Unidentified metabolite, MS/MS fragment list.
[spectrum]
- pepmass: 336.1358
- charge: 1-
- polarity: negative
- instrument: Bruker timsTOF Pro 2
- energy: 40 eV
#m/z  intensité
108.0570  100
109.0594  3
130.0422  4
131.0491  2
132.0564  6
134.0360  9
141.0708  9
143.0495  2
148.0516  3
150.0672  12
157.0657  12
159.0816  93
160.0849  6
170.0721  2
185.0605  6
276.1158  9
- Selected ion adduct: [M-H]-
- Which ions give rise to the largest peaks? 159.0816 C11H11O-; 157.0657 C11H9O-; 108.0570 C5H6N3-
- m/z 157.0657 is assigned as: C11H9O-
- Elemental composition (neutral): C19H19N3O3
- Please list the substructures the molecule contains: amide, benzene ring, pyridine
- In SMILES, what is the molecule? C(=O)(Nc1ncccc1NC(C)=O)C1CC12CCOc1ccccc12
- Which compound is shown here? (3'R,4S)-N-(3-acetamidopyridin-2-yl)-2,3-dihydrospiro[1-benzopyran-4,1'-cyclopropane]-3'-carboxamide
